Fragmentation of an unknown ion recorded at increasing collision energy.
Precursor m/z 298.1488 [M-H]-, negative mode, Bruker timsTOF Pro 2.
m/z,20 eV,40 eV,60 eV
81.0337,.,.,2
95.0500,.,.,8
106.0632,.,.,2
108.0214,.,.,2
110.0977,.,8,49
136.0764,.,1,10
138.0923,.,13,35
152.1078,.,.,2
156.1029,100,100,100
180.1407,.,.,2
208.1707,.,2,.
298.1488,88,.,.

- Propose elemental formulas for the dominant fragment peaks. 156.1029 C8H14NO2-, 138.0923 C8H12NO-, 110.0977 C7H12N-
- Candidate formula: C15H25NO3S
- Which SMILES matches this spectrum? O=C(O)CCC1CCCCN1C(=O)CC1CCSCC1
